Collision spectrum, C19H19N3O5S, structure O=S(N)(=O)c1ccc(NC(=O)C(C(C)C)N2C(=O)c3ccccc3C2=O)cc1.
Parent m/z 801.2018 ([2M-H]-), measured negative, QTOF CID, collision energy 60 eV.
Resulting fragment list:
146.0254|100 [C8H4NO2-] 181.0087|22 [C7H5N2O2S-] 197.0028|27 [C7H5N2O3S-]
